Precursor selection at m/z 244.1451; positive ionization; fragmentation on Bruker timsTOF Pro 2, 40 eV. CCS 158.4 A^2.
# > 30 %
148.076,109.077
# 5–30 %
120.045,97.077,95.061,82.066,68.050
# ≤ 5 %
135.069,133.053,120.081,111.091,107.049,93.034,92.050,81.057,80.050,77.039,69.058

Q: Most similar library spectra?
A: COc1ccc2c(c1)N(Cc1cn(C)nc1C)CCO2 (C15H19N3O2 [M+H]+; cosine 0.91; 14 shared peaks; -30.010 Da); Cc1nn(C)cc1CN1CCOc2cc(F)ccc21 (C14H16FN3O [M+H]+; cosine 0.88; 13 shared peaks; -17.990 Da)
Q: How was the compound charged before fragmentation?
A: [M+H]+
Q: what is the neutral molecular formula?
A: C14H17N3O
Q: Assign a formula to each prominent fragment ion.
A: 148.076 C9H10NO+, 120.045 C7H6NO+, 111.091 C6H11N2+, 109.077 C6H9N2+, 97.077 C5H9N2+, 95.061 C5H7N2+, 93.034 C6H5O+, 80.050 C5H6N+
Q: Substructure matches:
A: aniline nitrogen, benzene ring, pyrazole
Q: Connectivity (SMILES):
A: Cc1nn(C)cc1CN1CCOc2ccccc21
